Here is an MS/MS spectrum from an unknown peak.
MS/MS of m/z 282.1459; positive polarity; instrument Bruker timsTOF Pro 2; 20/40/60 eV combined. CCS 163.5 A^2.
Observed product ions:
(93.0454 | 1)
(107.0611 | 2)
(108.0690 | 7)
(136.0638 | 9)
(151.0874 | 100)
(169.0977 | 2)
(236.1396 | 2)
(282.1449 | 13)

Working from [M+H]+: M = 282.1459 - 1.0073 = 281.1386 Da.
formula_candidates=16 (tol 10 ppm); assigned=C13H19N3O4; error=+3.8 ppm; rdbe=6
Breaking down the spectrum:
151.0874 C8H11N2O+, loss of C5H9NO3
136.0638 C7H8N2O+, loss of C6H12NO3
108.0690 C6H8N2+, loss of C7H12NO4
Output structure CC(C)c1cc(C(=O)N2CCOC(C(=O)O)C2)nn1C, formula C13H19N3O4.
